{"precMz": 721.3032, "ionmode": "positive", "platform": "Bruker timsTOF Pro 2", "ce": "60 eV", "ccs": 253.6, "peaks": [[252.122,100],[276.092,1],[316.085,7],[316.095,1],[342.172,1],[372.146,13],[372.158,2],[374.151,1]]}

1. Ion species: [2M+Na]+
2. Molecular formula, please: C16H23N5O2S
3. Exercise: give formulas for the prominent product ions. 252.122 C12H15N5Na+
4. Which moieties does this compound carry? sulfone; pyridine; piperidine
5. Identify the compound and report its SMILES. N1(c2ccc(S(=O)(=O)C(C)(C)C)nc2)CCC(n2cncn2)CC1
